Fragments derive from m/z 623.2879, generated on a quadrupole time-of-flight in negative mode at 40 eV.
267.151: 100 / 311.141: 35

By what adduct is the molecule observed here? [2M-H]-. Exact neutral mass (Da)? 312.1474. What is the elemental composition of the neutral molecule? C18H20N2O3. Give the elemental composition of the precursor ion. C36H39N4O6-. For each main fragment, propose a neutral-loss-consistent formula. 311.141 C18H19N2O3-; 267.151 C17H19N2O-. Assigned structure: O=C(O)C1(C(=O)N2CCC(c3c[nH]c4ccccc34)CC2)CC1.
